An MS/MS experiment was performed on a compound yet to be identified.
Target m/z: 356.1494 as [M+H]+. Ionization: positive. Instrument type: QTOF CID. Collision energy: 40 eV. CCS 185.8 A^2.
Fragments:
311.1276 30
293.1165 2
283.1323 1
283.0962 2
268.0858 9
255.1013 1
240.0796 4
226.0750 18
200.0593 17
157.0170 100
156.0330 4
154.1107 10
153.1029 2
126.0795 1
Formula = C15H22ClN5O3
Smiles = Cc1c(Cl)c(C(=O)N2CCN(C3(C(N)=O)CCOC3)CC2)nn1C
